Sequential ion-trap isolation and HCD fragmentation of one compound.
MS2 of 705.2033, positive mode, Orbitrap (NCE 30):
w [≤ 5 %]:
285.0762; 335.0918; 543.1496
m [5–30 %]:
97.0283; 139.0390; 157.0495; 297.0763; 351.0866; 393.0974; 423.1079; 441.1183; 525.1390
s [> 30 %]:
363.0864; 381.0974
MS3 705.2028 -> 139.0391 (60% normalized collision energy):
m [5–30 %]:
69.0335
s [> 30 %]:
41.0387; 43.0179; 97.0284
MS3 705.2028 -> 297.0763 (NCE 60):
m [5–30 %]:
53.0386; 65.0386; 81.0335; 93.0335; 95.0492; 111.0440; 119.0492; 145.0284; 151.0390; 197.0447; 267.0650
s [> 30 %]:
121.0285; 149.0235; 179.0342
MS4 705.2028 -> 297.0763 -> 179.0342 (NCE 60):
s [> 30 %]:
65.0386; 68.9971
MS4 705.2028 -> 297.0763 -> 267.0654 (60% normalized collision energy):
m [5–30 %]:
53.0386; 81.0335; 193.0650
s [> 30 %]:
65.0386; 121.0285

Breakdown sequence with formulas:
C33H37O17+ -(C26H30O14)-> C7H7O3+
C33H37O17+ -(C16H24O12)-> C17H13O5+ -(C8H6O)-> C9H7O4+
C33H37O17+ -(C16H24O12)-> C17H13O5+ -(CH2O)-> C16H11O4+
ADDUCT	[M+H]+
FORMULA	C33H36O17
SMILES	COc1c(C2OCC(OC(C)=O)C(OC(C)=O)C2OC(C)=O)c(O)cc2oc(-c3ccc(OC4OC(CO)C(O)C(O)C4O)cc3)cc(=O)c12
